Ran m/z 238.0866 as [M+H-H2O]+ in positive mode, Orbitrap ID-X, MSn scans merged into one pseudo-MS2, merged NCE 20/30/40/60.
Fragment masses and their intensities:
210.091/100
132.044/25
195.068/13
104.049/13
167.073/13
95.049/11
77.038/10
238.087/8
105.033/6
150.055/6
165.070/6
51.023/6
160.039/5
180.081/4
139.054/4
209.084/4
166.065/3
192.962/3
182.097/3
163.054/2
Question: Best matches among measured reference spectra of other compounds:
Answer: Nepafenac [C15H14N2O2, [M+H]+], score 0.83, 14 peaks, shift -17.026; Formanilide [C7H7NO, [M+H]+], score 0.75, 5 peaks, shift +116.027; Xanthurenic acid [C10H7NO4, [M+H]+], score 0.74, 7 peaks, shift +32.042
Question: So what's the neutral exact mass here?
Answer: 255.0895
Question: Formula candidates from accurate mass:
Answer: C7H15ClFN5O2 (+0.2 ppm), C8H13N7OS (-1.3 ppm), C15H13NO3 (+1.4 ppm); 11 CHNOPSFCl formulas within 5 ppm
Question: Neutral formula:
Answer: C15H13NO3
Question: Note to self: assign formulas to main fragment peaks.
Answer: 210.091 C14H12NO+, 195.068 C13H9NO+, 167.073 C12H9N+, 132.044 C8H6NO+, 104.049 C7H6N+
Question: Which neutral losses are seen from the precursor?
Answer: CO (carbon monoxide) to 210.091
Question: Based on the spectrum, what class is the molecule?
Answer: Benzenoids > Benzene and substituted derivatives > Benzophenones
Question: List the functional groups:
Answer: carboxylic acid; ketone; aniline nitrogen; benzene ring
Question: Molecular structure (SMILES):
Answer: Nc1c(CC(=O)O)cccc1C(=O)c1ccccc1
Question: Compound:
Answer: Amfenac
